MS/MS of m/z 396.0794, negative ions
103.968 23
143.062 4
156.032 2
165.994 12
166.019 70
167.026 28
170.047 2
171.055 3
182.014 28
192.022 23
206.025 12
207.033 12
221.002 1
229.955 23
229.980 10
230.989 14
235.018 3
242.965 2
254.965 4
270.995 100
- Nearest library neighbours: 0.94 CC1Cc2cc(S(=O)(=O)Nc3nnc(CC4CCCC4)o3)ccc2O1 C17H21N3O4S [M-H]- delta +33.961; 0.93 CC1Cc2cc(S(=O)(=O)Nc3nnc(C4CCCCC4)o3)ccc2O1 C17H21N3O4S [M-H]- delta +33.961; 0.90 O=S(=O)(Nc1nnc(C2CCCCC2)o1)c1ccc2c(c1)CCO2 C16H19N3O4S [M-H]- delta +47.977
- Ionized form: [M-H]-
- Based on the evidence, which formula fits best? C17H20ClN3O4S
- Formula, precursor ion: C17H19ClN3O4S-
- Major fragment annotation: 230.989 C9H8ClO3S-, 229.980 C7H5ClN3O2S-, 167.026 C9H8ClO-
- Structural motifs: sulfonamide, benzene ring, aryl chloride
- Report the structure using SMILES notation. CC1Cc2cc(S(=O)(=O)Nc3nnc(CC4CCCC4)o3)cc(Cl)c2O1
- MS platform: Bruker timsTOF Pro 2
- CE: 60 eV
- CCS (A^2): 194.8
